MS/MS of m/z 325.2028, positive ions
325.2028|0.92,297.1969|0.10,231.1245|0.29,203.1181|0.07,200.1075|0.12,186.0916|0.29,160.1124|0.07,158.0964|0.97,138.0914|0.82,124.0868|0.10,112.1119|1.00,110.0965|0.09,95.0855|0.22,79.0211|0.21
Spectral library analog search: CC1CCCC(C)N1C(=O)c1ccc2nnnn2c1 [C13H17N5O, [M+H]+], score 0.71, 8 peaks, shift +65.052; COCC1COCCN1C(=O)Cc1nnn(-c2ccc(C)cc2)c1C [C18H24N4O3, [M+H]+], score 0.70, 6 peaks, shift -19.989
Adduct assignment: [M+H-H2O]+
exact_mass_neutral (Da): 342.2056
Formulas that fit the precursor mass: C10H28FN8O2P (+1.2 ppm), C14H29F3N4S (-1.2 ppm), C19H26N4O2 (+1.5 ppm), C19H34OS2 (+2.9 ppm), C11H30N6O4S (+3.4 ppm); 16 CHNOPSFCl formulas within 5 ppm
Formula: C19H26N4O2
SMILES: Cc1ccc(-n2nnc(CC(=O)N3CCCC3C(C)(C)O)c2C)cc1
MS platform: Orbitrap ID-X
Which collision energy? NCE 20
